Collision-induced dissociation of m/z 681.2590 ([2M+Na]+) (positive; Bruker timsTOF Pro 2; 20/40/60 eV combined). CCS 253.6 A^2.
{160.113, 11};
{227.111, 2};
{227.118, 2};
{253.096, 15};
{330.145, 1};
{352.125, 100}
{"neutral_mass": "329.1351", "formula": "C15H18F3N3O2", "smiles": "O=C(CN1CCC(c2ccccc2)C1)NC(=O)NCC(F)(F)F"}
